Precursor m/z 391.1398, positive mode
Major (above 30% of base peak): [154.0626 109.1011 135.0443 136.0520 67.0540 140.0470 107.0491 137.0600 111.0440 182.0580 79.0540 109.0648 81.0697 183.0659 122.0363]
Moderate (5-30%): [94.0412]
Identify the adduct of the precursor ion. [M+H]+
Neutral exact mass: 390.1315
Chemical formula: C20H22O8
Instrument: Orbitrap ID-X
Collision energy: NCE 60%
